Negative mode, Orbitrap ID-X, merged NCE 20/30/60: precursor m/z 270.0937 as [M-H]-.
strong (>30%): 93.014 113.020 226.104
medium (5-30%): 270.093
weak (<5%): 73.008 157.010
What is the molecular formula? C13H15F2NO3
Enter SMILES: CC(C)CC(NC(=O)c1ccc(F)c(F)c1)C(=O)O
Which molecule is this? 2-[(3,4-DIFLUOROPHENYL)FORMAMIDO]-4-METHYLPENTANOIC ACID
